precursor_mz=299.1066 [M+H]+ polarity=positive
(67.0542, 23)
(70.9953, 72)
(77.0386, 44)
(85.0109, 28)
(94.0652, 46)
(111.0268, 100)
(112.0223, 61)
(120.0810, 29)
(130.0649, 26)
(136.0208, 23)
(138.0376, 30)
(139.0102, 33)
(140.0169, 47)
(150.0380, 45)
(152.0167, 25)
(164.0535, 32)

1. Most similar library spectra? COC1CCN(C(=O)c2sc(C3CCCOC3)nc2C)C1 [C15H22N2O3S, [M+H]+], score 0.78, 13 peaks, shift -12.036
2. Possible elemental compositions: C13H15F5O2 (+0.3 ppm), C13H18N2O4S (+2.0 ppm), C10H17ClF2N4O2 (-5.0 ppm), C17H10N6 (+8.8 ppm), C13H15FN2O5 (+9.5 ppm); 43 CHNOPSFCl formulas within 10 ppm
3. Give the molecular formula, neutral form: C13H18N2O4S
4. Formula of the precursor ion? C13H19N2O4S+
5. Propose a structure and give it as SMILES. COC(=O)CNC(=O)c1sc(C2CCCOC2)nc1C
6. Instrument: Bruker timsTOF Pro 2
7. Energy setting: 60 eV
8. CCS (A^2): 170.6
